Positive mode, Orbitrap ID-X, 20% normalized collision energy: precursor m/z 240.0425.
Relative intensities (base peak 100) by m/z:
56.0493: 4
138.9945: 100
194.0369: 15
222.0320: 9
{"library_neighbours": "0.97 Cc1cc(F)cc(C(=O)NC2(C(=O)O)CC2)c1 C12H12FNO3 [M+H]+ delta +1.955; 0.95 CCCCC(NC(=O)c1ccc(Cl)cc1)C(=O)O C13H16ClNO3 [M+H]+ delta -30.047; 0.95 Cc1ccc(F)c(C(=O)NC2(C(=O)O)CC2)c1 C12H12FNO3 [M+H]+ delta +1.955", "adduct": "[M+H]+", "formula": "C11H10ClNO3", "fragments": "222.0320 C11H9ClNO2+; 194.0369 C10H9ClNO+; 138.9945 C7H4ClO+", "rdbe": "7", "smiles": "O=C(NC1(C(=O)O)CC1)c1ccccc1Cl"}
